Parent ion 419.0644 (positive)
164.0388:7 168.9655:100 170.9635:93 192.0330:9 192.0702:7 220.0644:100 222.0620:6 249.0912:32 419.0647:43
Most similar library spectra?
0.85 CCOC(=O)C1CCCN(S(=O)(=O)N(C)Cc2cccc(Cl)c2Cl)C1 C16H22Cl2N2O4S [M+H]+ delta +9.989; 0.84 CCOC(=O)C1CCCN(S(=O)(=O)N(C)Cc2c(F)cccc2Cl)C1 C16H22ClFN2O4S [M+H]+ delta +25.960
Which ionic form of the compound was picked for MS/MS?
[M+H]+
So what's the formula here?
C16H23BrN2O4S
For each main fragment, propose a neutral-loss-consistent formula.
249.0912 C9H17N2O4S+; 220.0644 C8H14NO4S+; 168.9655 C7H6Br+
The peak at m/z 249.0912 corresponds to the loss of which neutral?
C7H7Br
What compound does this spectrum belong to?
ethyl 1-{[(2-bromophenyl)methyl](methyl)sulfamoyl}piperidine-3-carboxylate
Compound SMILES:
CCOC(=O)C1CCCN(S(=O)(=O)N(C)Cc2ccccc2Br)C1
Instrument:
Bruker timsTOF Pro 2
Which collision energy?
20 eV
Collision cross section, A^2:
177.2
